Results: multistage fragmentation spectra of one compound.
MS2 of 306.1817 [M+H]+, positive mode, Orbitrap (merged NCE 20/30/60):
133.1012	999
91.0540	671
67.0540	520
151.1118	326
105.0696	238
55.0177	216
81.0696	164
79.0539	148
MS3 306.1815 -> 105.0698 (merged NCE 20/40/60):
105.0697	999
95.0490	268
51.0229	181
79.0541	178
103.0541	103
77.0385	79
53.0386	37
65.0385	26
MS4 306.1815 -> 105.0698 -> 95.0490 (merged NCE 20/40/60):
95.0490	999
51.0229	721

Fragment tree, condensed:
C16H24N3O3+ -(C8H15N3O3)-> C8H9+
{"formula": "C16H23N3O3", "smiles": "O=C(NCCn1ccc(=O)[nH]c1=O)C1CC1C1CCCCC1"}
